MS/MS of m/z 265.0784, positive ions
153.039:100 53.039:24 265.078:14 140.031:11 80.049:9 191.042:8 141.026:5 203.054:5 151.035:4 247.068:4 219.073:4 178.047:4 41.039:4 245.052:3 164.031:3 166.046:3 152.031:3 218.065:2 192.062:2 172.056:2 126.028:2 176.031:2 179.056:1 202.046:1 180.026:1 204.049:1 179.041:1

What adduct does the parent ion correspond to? [M+H]+. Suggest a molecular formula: C13H10F2N2O2. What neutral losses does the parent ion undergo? H2O (water) to 247.068; CH2O2 (formic acid (or H2O + CO)) to 219.073. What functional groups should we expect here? carboxylic acid, benzene ring, pyrazole, aryl fluoride. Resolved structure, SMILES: O=C(O)c1nn(-c2cccc(F)c2F)c2c1CCC2. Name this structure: 1-(2,3-difluorophenyl)-1H,4H,5H,6H-cyclopenta[c]pyrazole-3-carboxylic acid. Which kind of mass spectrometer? Orbitrap ID-X. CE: 60% (normalized).
